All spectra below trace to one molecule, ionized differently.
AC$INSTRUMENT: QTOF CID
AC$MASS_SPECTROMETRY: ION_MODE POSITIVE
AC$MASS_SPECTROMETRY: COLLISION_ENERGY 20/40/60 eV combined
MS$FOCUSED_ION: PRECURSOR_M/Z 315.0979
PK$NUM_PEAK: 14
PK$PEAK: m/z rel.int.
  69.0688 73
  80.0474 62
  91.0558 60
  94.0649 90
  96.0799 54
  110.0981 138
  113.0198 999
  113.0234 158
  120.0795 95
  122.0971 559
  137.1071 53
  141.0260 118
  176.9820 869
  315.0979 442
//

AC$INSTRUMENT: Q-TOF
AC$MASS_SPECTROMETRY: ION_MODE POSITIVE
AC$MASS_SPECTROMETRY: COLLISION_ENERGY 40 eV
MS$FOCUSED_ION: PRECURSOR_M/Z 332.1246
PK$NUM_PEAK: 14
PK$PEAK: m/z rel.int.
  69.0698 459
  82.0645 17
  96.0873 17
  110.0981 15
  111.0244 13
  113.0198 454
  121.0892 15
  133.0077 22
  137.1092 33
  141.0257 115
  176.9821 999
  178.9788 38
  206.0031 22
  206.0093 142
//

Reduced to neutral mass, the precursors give 314.0906 from 315.0979 as [M+H]+, 314.0908 from 332.1246 as [M+NH4]+.
{"formula": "C14H16F2N2O2S", "fragments": "from the [M+NH4]+ precursor, 206.0093 C7H6F2NO2S+; 176.9821 C6H3F2O2S+; 113.0198 C6H3F2+; 69.0698 C5H9+", "smiles": "CC(C1CC1)N(CCC#N)S(=O)(=O)c1cccc(F)c1F", "name": "N-(2-cyanoethyl)-N-(1-cyclopropylethyl)-2,3-difluorobenzene-1-sulfonamide"}
